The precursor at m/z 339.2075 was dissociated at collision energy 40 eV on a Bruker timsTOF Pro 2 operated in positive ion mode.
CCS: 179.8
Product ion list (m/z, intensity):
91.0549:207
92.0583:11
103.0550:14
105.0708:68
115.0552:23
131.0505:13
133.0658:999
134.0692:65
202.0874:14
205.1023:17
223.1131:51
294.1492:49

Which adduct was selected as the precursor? [M+H]+
Precursor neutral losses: C2H7N (dimethylamine or ethylamine) to 294.1492
Composition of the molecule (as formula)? C21H26N2O2
Translate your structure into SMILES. CN(C)CCN(Cc1ccccc1)C(=O)C1OCCc2ccccc21
